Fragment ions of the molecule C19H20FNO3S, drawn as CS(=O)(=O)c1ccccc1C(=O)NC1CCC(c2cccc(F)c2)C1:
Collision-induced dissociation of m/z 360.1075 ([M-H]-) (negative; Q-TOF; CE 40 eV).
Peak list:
strong (>30%): 155.018 [C7H7O2S-] 78.986 [CH3O2S-]
medium (5-30%): 63.963 [O2S-] 180.996 [C8H5O3S-] 91.055 [C7H7-]
weak (<5%): 263.069 139.993 [C6H4O2S-] 160.030
Ion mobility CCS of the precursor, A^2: 186.1
